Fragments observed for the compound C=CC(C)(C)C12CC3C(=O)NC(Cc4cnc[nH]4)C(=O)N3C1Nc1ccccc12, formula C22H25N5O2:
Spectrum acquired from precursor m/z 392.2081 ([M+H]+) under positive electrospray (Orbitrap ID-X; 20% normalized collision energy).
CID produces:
ProductMz	RelativeIntensity (%)	Annotation
324.1457	100	C17H18N5O2+
392.2083	45	C22H26N5O2+
195.0878	13	C8H11N4O2+
198.1279	8	C14H16N+
336.1457	8
